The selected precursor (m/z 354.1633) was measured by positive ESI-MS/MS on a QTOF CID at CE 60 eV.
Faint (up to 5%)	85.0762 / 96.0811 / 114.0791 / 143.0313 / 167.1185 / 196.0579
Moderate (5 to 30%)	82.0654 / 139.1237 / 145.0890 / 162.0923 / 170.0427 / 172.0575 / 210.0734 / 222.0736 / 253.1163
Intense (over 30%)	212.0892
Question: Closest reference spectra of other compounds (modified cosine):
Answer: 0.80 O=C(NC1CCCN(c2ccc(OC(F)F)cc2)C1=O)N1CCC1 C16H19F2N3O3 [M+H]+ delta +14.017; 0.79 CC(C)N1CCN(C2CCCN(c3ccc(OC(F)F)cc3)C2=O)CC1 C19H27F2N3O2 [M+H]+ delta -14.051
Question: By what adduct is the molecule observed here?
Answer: [M+H]+
Question: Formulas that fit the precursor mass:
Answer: C17H21F2N3O3 (+2.6 ppm), C15H18F3N7 (-4.4 ppm), C10H24N7O5P (-4.6 ppm), C20H20FN3O2 (+5.9 ppm), C17H27N3OS2 (-10.0 ppm); 52 CHNOPSFCl formulas within 10 ppm
Question: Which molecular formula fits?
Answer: C17H21F2N3O3
Question: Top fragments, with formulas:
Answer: 253.1163 C13H15F2N2O+, 222.0736 C12H10F2NO+, 212.0892 C11H12F2NO+, 210.0734 C11H10F2NO+, 172.0575 C8H8F2NO+, 170.0427 C8H6F2NO+, 145.0890 C10H11N+, 139.1237 C8H15N2+
Question: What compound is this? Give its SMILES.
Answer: CN1CCN(C2CCCN(c3ccc(OC(F)F)cc3)C2=O)CC1=O
Question: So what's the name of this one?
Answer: 4-{1-[4-(difluoromethoxy)phenyl]-2-oxopiperidin-3-yl}-1-methylpiperazin-2-one
